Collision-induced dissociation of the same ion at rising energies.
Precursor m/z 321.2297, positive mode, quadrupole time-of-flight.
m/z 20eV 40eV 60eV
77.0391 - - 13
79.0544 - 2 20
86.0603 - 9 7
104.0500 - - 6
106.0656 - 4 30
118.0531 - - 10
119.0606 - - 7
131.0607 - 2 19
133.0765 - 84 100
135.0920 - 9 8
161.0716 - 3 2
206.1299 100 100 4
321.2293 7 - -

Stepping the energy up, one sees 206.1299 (C11H16N3O+) lose its lead to 133.0765 (C8H9N2+).
Question: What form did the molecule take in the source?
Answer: [M+H]+
Question: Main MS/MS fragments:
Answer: 206.1299 C11H16N3O+, 133.0765 C8H9N2+, 131.0607 C8H7N2+, 118.0531 C7H6N2+, 106.0656 C7H8N+, 79.0544 C6H7+
Question: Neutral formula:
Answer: C17H28N4O2
Question: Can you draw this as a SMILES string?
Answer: CC(C)CCC(=O)NC1CCCc2cn(CC(=O)N(C)C)nc21
